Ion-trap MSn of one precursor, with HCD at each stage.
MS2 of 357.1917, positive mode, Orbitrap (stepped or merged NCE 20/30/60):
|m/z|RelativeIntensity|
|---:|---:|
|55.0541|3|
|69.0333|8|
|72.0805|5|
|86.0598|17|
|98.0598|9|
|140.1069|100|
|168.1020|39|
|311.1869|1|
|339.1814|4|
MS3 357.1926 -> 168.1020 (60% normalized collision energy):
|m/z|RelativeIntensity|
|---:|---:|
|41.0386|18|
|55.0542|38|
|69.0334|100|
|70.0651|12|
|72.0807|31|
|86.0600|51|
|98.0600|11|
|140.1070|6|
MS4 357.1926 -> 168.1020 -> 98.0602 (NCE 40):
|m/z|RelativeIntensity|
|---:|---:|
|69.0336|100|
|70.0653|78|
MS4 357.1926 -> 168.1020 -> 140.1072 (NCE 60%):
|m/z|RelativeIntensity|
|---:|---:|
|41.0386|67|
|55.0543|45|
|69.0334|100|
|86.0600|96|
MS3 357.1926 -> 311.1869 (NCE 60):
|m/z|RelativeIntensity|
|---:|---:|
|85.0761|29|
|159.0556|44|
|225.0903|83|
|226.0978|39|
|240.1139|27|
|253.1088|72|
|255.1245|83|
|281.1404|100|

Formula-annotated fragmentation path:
C19H25N4O3+ -(C10H11N3O)-> C9H14NO2+ -(C4H6O)-> C5H8NO+
C19H25N4O3+ -(C10H11N3O)-> C9H14NO2+ -(CO)-> C8H14NO+
C19H25N4O3+ -(CH2O2)-> C18H23N4O+
adduct	[M+H]+
formula	C19H24N4O3
smiles	O=C(Nc1cc(-c2ccccc2OC)[nH]n1)C(C(C)C)N1CCCC1=O
name	N-[3-(2-methoxyphenyl)-1H-pyrazol-5-yl]-3-methyl-2-(2-oxopyrrolidin-1-yl)butanamide
